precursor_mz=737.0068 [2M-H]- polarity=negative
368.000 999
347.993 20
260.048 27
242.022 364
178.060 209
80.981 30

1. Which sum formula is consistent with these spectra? C11H10F3N3O4S2
2. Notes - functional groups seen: carboxylic acid, sulfonamide, thiophene, pyrazole, trifluoromethyl
3. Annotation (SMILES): Cc1cc(NS(=O)(=O)c2cc(C(=O)O)cs2)nn1CC(F)(F)F
4. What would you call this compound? 5-{[5-methyl-1-(2,2,2-trifluoroethyl)-1H-pyrazol-3-yl]sulfamoyl}thiophene-3-carboxylic acid
5. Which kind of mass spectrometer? Bruker timsTOF Pro 2
6. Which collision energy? 20/40/60 eV combined
7. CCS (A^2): 235.6
